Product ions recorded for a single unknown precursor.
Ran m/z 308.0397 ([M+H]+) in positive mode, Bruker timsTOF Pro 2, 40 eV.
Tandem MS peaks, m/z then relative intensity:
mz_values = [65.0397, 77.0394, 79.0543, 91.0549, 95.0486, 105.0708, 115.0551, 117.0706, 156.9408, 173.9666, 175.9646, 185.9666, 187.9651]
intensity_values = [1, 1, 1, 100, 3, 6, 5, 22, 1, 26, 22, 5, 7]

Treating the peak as [M+H]+ leaves a neutral of 308.0397 - 1.0073 = 307.0324 Da.
Allowing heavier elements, C13H14BrN3O fits at +1.3 ppm (RDBE 8).
Formulas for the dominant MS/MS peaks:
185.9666 C5H5BrN3+, loss of C8H10O
173.9666 C4H5BrN3+, loss of C9H10O
117.0706 C9H9+, loss of C4H6BrN3O
115.0551 C9H7+, loss of C4H8BrN3O
105.0708 C8H9+, loss of C5H6BrN3O
91.0549 C7H7+, loss of C6H8BrN3O; benzyl/tropylium
The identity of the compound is n1cc(Br)cnc1NC(CO)Cc1ccccc1, formula C13H14BrN3O.
